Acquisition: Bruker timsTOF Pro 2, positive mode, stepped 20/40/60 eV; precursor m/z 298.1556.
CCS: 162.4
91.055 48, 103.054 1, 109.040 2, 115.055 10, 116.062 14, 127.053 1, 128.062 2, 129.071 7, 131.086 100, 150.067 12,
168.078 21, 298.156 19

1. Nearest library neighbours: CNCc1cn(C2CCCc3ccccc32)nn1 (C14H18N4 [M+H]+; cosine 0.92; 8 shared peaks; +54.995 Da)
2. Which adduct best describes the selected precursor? [M+H]+
3. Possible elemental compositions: C17H19N3O2 (+2.0 ppm), C16H24ClNO2 (-4.1 ppm), C12H19F4N3O (+6.4 ppm), C13H25ClFNO3 (-8.0 ppm), C14H23N3O2S (-9.3 ppm); 22 CHNOPSFCl formulas within 10 ppm
4. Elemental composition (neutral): C17H19N3O2
5. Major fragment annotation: 168.078 C7H10N3O2+; 131.086 C10H11+; 91.055 C7H7+
6. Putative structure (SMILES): COc1nccc(C(=O)N(C)CC2CCc3ccccc32)n1
7. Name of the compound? N-[(2,3-dihydro-1H-inden-1-yl)methyl]-2-methoxy-N-methylpyrimidine-4-carboxamide
